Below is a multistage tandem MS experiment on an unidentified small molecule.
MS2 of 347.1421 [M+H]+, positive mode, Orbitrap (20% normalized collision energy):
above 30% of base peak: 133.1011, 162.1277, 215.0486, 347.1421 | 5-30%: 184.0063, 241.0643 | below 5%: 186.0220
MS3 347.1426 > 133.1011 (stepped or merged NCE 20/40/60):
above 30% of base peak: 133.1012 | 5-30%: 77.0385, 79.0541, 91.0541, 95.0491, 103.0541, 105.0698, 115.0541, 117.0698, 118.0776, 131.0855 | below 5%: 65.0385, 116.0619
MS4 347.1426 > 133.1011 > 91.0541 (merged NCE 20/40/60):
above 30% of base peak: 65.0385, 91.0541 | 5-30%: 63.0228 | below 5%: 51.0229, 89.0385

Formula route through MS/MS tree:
C18H23N2O3S+ -(C8H10N2O3S)-> C10H13+ -(C3H6)-> C7H7+
Formula: C18H22N2O3S
Smiles: Cc1ccc(C)c(C(C)N(C)C(=O)c2ccc(S(C)(=O)=O)nc2)c1
